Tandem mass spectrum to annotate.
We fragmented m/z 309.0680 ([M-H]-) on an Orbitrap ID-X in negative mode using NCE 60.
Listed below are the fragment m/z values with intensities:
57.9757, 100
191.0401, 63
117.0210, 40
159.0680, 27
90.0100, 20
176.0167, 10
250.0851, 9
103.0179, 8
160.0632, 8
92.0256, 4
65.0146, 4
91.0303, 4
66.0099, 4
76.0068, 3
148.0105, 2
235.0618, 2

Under [M-H]-, neutral M equals 309.0680 + 1.0073 = 310.0753 Da.
Exam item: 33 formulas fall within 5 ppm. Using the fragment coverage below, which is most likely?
C13H10N8S +1.2 ppm, 100%
C10H11FN8OS -2.5 ppm, 96%
C12H15ClN6S -4.7 ppm, 96%
Given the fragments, C13H10N8S is the most plausible formula (+1.2 ppm; RDBE 13).
Taking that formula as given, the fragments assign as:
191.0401 C8H7N4S-, loss of C5H2N4
176.0167 C7H4N4S-, loss of C6H5N4
159.0680 C8H7N4-, loss of C5H2N4S
117.0210 C5HN4-, loss of C8H8N4S
90.0100 C4N3-, loss of C9H9N5S
Matched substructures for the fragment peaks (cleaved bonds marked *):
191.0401 *Sc1nnc(-c2ccncc2)n1C
176.0167 *Sc1nnc(-c2ccncc2)n1*
159.0680 *c1nnc(-c2ccncc2)n1C
117.0210 *c1ncc(C#N)c(N)n1
The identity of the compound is Cn1c(Sc2ncc(C#N)c(N)n2)nnc1-c1ccncc1, formula C13H10N8S.
